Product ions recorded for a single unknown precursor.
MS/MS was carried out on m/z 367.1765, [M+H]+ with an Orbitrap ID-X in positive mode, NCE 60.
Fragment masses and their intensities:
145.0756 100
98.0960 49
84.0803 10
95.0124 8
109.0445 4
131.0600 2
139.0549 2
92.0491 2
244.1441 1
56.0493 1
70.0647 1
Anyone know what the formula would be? C20H22N4O3. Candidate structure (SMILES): O=C(NCc1nc2ccccc2n1CC(=O)N1CCCCC1)c1ccco1.
